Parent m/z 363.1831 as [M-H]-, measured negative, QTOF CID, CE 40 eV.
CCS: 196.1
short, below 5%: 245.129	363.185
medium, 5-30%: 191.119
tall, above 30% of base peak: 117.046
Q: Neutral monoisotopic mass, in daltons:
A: 364.1899
Q: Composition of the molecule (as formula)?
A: C21H24N4O2
Q: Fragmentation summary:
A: 191.119 C11H15N2O-, 117.046 C7H5N2-
Q: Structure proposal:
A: CCN(CC)C(=O)c1cccc(NC(=O)C(C)n2cnc3ccccc32)c1
